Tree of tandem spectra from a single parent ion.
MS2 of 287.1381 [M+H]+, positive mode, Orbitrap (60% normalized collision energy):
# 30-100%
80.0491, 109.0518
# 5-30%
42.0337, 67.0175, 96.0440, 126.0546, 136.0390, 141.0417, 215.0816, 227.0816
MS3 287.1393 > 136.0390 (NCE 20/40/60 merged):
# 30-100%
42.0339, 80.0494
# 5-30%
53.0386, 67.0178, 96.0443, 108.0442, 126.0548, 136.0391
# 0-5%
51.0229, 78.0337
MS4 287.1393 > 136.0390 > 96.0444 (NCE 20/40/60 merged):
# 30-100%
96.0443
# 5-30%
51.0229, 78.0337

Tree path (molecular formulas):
C16H19N2O3+ -(C9H13NO)-> C7H6NO2+ -(C2O)-> C5H6NO+
formula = C16H18N2O3
name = 1-methyl-2-oxo-N-[2-(propan-2-yloxy)phenyl]-1,2-dihydropyridine-4-carboxamide
smiles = CC(C)Oc1ccccc1NC(=O)c1ccn(C)c(=O)c1
